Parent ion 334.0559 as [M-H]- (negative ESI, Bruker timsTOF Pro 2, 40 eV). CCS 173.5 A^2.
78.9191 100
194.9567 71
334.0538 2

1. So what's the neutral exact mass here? 335.0633
2. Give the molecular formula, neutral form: C15H18BrN3O
3. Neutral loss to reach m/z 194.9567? C8H13NO
4. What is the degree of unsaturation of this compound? 8
5. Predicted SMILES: c1(Br)ccc(NCC2CCC(C(N)=O)CC2)c(C#N)c1
